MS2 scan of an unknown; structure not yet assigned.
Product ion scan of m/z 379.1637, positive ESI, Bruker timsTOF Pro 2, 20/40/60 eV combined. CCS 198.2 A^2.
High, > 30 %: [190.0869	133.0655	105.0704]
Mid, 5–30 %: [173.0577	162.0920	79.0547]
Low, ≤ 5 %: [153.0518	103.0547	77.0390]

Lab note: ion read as [M+H]+, so M = 379.1637 - 1.0073 = 378.1564 Da.
Taking C20H21F3N2O2 from the 101 candidates at 10 ppm (+2.4 ppm error, RDBE 10).
Interpretation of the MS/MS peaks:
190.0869 C11H12NO2+, loss of C9H10F3N
173.0577 C9H8F3+, loss of C11H14N2O2
105.0704 C8H9+, loss of C12H13F3N2O2
103.0547 C8H7+, loss of C12H15F3N2O2
79.0547 C6H7+, loss of C14H15F3N2O2
77.0390 C6H5+, loss of C14H17F3N2O2; phenyl
Suggested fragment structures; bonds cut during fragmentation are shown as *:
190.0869 *C(=O)CNC(=O)c1cc(C)cc(C)c1
173.0577 *C(C)c1cccc(C(F)(F)F)c1
105.0704 *c1cc(C)cc(C)c1
103.0547 *c1cc(C)cc(C)c1
Candidate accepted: Cc1cc(C)cc(C(=O)NCC(=O)NC(C)c2cccc(C(F)(F)F)c2)c1, C20H21F3N2O2.
